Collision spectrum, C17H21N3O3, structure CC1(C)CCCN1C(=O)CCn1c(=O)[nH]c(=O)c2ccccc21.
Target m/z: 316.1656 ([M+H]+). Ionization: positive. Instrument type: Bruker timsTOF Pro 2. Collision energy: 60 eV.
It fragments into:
                 m/z    RelativeIntensity           Annotation
--------------------------------------------------------------
             77.0400                    9                C6H5+
            104.0504                    6               C7H6N+
            105.0345                    8               C7H5O+
            132.0452                  100
            146.0244                   14             C8H4NO2+
            146.0606                    2
            163.0506                   10            C8H7N2O2+
CCS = 176.3
